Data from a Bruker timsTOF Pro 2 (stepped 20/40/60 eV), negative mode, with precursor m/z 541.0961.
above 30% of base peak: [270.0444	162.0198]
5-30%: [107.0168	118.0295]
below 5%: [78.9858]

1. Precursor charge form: [2M-H]-
2. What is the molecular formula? C11H13NO5S
3. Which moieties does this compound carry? carboxylic acid, amide, sulfone, benzene ring
4. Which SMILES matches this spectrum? CC(C(=O)Nc1cccc(C(=O)O)c1)S(C)(=O)=O
5. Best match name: 3-(2-methanesulfonylpropanamido)benzoic acid
